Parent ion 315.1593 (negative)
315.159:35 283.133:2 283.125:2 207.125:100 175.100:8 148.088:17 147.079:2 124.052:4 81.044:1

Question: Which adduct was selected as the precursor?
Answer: [M-H]-
Question: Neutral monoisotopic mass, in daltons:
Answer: 316.1648
Question: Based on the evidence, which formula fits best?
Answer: C15H20N6O2
Question: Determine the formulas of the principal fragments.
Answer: 207.125 C10H15N4O-, 175.100 C9H11N4-, 148.088 C8H10N3-
Question: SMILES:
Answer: COC1CC(c2nc(C3CC3)n[nH]2)N(C(=O)c2cn[nH]c2C)C1
Question: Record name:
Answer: 3-cyclopropyl-5-[(2S,4R)-4-methoxy-1-(5-methyl-1H-pyrazole-4-carbonyl)pyrrolidin-2-yl]-1H-1,2,4-triazole
Question: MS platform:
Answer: Bruker timsTOF Pro 2
Question: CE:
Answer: 20/40/60 eV combined
Question: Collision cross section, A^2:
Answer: 196.1
